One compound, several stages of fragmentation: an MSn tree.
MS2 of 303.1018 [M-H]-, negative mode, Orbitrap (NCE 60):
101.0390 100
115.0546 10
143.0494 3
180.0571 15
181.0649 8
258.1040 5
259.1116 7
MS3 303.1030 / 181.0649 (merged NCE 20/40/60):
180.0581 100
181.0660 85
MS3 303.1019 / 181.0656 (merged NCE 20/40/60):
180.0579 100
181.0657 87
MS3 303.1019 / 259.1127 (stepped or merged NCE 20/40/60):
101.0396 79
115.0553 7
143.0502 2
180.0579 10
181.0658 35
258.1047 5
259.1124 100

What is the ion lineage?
C20H15O3-, minus C7H6O2 gives C13H9O-
C20H15O3-, minus C7H6O2 gives C13H9O-
C20H15O3-, minus CO2 gives C19H15O-
Question: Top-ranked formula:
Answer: C20H16O3
Question: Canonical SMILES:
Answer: O=c1oc2c(c(O)c1Cc1ccccc1)-c1ccccc1CC2
